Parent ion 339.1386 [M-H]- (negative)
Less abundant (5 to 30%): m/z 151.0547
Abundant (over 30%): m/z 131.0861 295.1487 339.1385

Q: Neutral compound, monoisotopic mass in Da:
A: 340.1457
Q: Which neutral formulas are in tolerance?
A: C16H24N2O4S (+0.6 ppm), C17H25O5P (+5.6 ppm), C22H19F3 (+5.9 ppm); 57 CHNOPSFCl formulas within 10 ppm
Q: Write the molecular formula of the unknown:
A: C16H24N2O4S
Q: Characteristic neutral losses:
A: CO2 (carbon dioxide) to 295.1487
Q: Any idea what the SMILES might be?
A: Cc1ccc(C2CN(S(=O)(=O)N(C)C(C)C)CC2C(=O)O)cc1
Q: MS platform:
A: Bruker timsTOF Pro 2
Q: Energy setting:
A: 20 eV
Q: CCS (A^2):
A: 182.6
